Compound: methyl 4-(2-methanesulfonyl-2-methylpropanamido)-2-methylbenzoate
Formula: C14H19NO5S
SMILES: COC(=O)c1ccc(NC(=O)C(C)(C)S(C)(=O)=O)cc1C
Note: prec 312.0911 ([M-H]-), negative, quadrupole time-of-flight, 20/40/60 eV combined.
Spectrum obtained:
LOW:
105.001 [C3H5O2S-]	87.999 [C3H4OS-]	63.963 [O2S-]
MID:
232.098 [C13H14NO3-]	173.085 [C11H11NO-]	106.009 [C3H6O2S-]
HIGH:
312.091 [C14H18NO5S-]	121.033 [C4H9O2S-]	78.986 [CH3O2S-]
CCS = 177.1
